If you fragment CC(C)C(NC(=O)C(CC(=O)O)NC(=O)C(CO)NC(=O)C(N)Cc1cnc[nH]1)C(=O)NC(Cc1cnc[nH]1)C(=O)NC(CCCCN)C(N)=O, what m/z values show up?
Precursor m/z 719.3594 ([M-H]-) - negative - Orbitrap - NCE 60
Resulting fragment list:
> 30 %: 93.0455 [C5H5N2-],166.0981 [C8H12N3O-],246.1355 [C12H16N5O-]
5–30 %: 67.0296 [C3H3N2-],73.0404 [C2H5N2O-],95.0246 [C4H3N2O-],136.0512 [C6H6N3O-],144.1138 [C6H14N3O-],175.0626 [C8H7N4O-],195.0773 [C9H11N2O3-]
